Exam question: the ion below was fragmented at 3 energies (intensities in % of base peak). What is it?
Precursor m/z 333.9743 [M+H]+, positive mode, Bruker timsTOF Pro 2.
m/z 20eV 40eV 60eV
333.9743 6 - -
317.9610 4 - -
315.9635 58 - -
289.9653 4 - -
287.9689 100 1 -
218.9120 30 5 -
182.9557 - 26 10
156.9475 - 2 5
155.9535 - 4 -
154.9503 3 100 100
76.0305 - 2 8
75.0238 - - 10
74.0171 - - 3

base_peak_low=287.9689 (C10H11BrNO2S+); base_peak_high=154.9503 (C6H4Br+)
Deduce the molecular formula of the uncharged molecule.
C11H12BrNO4S
What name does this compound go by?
1-(2-bromobenzenesulfonyl)pyrrolidine-3-carboxylic acid
What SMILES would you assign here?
O=C(O)C1CCN(S(=O)(=O)c2ccccc2Br)C1
